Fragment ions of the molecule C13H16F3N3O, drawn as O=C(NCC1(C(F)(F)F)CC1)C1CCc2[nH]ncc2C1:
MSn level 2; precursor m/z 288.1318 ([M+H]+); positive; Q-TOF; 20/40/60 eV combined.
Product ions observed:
77.020 58 C3H3F2+
77.039 42
81.045 46 C4H5N2+
83.029 72 C5H4F+
94.066 142 C6H8N+
103.036 93 C5H5F2+
121.076 726 C7H9N2+
148.087 60 C8H10N3+
149.071 92 C8H9N2O+
174.073 41 C8H10F2NO+
268.126 53 C13H16F2N3O+
288.132 999 C13H17F3N3O+
CCS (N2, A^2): 166.6
